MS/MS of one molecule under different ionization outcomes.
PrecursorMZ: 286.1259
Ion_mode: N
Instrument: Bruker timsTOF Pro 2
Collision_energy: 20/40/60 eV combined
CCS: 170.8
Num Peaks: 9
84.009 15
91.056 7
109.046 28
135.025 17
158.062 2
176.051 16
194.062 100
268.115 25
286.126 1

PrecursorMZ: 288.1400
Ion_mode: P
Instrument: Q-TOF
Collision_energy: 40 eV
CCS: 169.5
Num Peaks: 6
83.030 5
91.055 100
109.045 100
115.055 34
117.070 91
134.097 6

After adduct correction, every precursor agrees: 287.1332 from 286.1259 as [M-H]-, 287.1327 from 288.1400 as [M+H]+.
- So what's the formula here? C17H18FNO2
- Which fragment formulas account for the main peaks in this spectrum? from the [M+H]+ precursor, 134.097 C9H12N+, 117.070 C9H9+, 115.055 C9H7+, 109.045 C7H6F+, 91.055 C7H7+
- Propose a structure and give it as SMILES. Fc1ccc(CC(=O)NCC(O)Cc2ccccc2)cc1
